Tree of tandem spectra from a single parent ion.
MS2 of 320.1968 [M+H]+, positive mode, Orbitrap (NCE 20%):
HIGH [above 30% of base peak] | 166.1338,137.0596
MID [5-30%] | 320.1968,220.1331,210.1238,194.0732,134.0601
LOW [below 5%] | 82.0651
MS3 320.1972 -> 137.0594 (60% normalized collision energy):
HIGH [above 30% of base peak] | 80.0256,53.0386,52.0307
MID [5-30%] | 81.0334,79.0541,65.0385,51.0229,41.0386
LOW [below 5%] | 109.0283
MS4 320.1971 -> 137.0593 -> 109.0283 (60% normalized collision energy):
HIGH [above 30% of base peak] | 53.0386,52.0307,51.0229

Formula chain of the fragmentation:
C17H26N3O3+ -(C9H17N3O)-> C8H9O2+ -(C2H4)-> C6H5O2+
Question: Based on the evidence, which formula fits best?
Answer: C17H25N3O3
Question: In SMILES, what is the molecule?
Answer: CCCc1occc1C(=O)N1CCC(N2CCCNC2=O)CC1
